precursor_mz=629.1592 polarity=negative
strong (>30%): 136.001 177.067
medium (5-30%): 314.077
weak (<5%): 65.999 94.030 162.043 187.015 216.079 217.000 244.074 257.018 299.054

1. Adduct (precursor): [2M-H]-
2. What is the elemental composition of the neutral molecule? C13H12F3N3O3
3. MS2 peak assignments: 177.067 C9H9N2O2-; 136.001 C4HF3NO-
4. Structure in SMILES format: N(C(=O)c1cncc(O)c1)C(C)(C)c1cc(C(F)(F)F)on1
5. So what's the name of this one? 5-hydroxy-N-{2-[5-(trifluoromethyl)-1,2-oxazol-3-yl]propan-2-yl}pyridine-3-carboxamide
6. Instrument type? Bruker timsTOF Pro 2
7. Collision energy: 60 eV
8. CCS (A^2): 230.4
